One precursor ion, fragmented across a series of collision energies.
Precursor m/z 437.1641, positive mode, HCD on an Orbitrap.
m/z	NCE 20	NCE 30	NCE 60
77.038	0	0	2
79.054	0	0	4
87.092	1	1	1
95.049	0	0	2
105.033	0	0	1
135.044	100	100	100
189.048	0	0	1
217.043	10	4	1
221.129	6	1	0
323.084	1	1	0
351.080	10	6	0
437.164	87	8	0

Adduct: [M+H]+
Fragments: 135.044 C8H7O2+
Formula: C23H24N4O3S
Smiles: O=C(Cc1csc(Nc2ccccc2)n1)N1CCN(Cc2ccc3c(c2)OCO3)CC1
